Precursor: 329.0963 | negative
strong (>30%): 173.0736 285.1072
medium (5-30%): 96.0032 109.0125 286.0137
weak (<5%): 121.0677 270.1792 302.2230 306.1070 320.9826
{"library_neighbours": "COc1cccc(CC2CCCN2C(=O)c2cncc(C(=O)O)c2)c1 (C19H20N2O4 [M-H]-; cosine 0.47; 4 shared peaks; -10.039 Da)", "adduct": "[M-H]-", "formula": "C17H18N2O3S", "precursor_ion": "C17H17N2O3S-", "fragments": "285.1072 C16H17N2OS-, 173.0736 C10H9N2O-, 109.0125 C6H5S-, 96.0032 C5H4S-", "smiles": "Cc1sc(C(=O)O)cc1CN1CCNC(=O)C1c1ccccc1", "instrument": "Bruker timsTOF Pro 2", "collision_energy": "40 eV", "ccs": "203.4"}
